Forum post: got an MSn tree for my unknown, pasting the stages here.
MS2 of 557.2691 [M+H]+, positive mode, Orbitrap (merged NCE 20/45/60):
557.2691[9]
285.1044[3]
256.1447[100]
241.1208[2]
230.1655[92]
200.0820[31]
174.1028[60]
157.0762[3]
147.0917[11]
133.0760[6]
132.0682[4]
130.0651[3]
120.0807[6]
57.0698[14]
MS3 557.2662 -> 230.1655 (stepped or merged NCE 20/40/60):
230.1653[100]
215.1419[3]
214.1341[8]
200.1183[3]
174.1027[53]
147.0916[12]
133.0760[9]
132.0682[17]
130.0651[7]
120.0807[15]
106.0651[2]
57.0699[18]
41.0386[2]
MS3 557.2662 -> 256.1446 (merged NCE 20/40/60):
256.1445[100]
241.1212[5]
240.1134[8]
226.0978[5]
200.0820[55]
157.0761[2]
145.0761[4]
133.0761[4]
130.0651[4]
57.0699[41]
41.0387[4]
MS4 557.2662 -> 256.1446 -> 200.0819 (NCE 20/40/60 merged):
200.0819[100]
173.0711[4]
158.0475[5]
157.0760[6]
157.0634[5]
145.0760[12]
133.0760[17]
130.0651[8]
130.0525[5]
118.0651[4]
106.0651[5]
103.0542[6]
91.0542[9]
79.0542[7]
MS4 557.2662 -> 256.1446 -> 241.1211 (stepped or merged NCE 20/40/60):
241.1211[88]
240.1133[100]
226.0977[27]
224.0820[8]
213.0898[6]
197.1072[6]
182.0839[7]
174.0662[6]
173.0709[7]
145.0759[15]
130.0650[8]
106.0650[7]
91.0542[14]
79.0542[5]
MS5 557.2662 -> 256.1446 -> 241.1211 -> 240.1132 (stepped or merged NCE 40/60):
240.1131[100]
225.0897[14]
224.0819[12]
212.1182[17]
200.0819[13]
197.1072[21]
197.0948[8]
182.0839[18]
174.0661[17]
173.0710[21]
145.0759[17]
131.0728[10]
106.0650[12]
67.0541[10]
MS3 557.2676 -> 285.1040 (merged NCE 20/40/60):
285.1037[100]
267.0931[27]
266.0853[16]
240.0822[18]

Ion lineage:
C31H34FN6O3+ -(C17H14FN3O3)-> C14H20N3+
C31H34FN6O3+ -(C16H16FN3O2)-> C15H18N3O+ -(C4H8)-> C11H10N3O+
C31H34FN6O3+ -(C16H16FN3O2)-> C15H18N3O+ -(CH3)-> C14H15N3O+ -(H)-> C14H14N3O+
C31H34FN6O3+ -(C15H20N4O)-> C16H14FN2O2+
Predicted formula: C31H33FN6O3. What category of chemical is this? Organoheterocyclic compounds > Azoles > Pyrazoles. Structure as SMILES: Cc1ccc(-n2nc(C(C)(C)C)cc2NC(=O)NCc2cc(F)ccc2Oc2ccc3c(cnn3CCO)c2)cc1. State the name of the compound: Pexmetinib.
